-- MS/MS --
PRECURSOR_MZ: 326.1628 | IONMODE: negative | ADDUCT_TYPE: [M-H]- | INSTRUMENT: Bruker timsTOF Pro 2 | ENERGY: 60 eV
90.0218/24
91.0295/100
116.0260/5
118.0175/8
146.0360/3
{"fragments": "146.0360 C7H4N3O-; 116.0260 C6H2N3-; 91.0295 C5H3N2-; 90.0218 C5H2N2-", "formula": "C17H21N5O2", "smiles": "CCn1nccc1C1OCCCC1CNC(=O)c1c[nH]c(C#N)c1", "name": "5-cyano-N-{[(2R,3S)-2-(1-ethyl-1H-pyrazol-5-yl)oxan-3-yl]methyl}-1H-pyrrole-3-carboxamide"}
